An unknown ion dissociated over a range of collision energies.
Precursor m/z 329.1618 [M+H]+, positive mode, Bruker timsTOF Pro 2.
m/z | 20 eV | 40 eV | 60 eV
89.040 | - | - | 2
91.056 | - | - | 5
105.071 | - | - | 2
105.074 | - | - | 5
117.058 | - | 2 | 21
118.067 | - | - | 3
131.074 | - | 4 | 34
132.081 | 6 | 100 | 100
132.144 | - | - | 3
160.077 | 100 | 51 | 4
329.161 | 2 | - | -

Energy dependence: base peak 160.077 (C10H10NO+) at low CE -> 132.081 (C9H10N+) at high CE.
{"fragments": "160.077 C10H10NO+; 132.081 C9H10N+; 131.074 C9H9N+; 117.058 C8H7N+", "formula": "C17H20N4O3", "smiles": "Cc1noc(C2CC(O)CN2C(=O)c2ccc3c(c2)N(C)CC3)n1"}
